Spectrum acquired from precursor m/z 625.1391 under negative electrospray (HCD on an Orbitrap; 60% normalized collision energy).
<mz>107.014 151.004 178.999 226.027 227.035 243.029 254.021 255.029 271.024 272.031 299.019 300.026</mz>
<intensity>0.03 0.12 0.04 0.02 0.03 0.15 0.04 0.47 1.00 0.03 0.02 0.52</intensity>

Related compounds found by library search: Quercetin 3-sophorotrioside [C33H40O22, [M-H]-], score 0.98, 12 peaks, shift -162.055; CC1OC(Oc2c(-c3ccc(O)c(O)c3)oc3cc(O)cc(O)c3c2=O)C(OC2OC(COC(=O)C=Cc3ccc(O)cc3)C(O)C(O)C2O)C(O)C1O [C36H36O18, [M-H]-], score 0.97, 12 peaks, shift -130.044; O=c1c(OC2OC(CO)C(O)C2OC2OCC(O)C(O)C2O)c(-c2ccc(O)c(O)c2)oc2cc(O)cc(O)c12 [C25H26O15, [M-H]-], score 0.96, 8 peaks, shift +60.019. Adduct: [M-H]-. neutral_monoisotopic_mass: 626.1483. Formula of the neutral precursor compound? C27H30O17. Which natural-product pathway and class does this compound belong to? Shikimates and Phenylpropanoids; Flavonoids. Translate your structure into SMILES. O=c1c(OC2OC(CO)C(OC3OC(CO)C(O)C(O)C3O)C(O)C2O)c(-c2ccc(O)c(O)c2)oc2cc(O)cc(O)c12. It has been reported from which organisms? Prunus persica, Prunus dulcis, Prunus avium.
